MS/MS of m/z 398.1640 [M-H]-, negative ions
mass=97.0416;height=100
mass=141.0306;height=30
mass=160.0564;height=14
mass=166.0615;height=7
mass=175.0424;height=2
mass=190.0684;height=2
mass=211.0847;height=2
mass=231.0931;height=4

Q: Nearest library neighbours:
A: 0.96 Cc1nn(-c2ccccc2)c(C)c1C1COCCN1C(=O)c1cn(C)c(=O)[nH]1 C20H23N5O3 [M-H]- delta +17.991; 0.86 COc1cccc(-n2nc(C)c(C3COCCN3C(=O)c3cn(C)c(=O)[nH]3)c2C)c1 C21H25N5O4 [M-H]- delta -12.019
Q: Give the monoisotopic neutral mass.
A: 399.1707
Q: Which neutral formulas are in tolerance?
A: C20H22FN5O3 (+1.5 ppm), C17H32ClFNO4P (-7.2 ppm), C12H23F2N7O6 (+8.7 ppm); 88 CHNOPSFCl formulas within 10 ppm
Q: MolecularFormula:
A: C20H22FN5O3
Q: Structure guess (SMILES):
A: Cc1nn(-c2ccccc2F)c(C)c1C1COCCN1C(=O)c1cn(C)c(=O)[nH]1
Q: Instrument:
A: Bruker timsTOF Pro 2
Q: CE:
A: 40 eV
Q: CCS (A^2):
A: 197.8
